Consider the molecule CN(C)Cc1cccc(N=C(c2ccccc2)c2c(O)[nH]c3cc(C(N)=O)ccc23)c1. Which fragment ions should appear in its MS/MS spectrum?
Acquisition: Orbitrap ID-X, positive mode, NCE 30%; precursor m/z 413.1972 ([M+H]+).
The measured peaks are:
- minor: 194.096 222.092 340.145 351.113
- intermediate: 265.097 297.139 413.197
- dominant: 325.134 368.139
